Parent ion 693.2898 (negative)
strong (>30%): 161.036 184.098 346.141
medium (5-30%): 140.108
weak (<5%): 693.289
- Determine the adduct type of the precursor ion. [2M-H]-
- Top-ranked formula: C17H21N3O5
- Annotated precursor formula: C34H41N6O10-
- Translate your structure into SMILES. CCCCC(NC(=O)CCn1c(=O)[nH]c(=O)c2ccccc21)C(=O)O
- MS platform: Bruker timsTOF Pro 2
- CE: stepped 20/40/60 eV
- CCS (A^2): 245.7
